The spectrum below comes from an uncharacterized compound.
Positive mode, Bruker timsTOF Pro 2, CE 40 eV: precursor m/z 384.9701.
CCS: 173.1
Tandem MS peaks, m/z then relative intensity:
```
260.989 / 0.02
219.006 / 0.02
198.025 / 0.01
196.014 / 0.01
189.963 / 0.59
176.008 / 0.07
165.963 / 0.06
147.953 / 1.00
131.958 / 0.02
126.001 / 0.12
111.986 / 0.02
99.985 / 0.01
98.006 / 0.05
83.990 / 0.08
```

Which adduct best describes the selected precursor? [M+H]+
Formula, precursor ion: C12H9ClF3N2O3S2+
Interpreted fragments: 189.963 C5H4NO3S2+, 147.953 C3H2NO2S2+, 83.990 C3H2NS+
What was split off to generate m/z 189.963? C7H5ClF3N
Which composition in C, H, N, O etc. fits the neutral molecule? C12H8ClF3N2O3S2
Which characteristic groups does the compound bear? amide; benzene ring; thiazole; trifluoromethyl; aryl chloride
Deduced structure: O=C(CS(=O)(=O)c1nccs1)Nc1c(Cl)cccc1C(F)(F)F
